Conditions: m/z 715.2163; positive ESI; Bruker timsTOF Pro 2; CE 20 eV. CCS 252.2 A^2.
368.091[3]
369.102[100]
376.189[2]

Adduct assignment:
[2M+Na]+
Formula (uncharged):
C18H16F2N2O3
